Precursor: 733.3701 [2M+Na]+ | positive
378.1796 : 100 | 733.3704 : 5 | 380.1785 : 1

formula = C20H25N3O3
precursor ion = C40H50N6NaO6+
fragments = 378.1796 C20H25N3NaO3+
instrument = Bruker timsTOF Pro 2
collision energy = 20 eV
ccs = 270.2
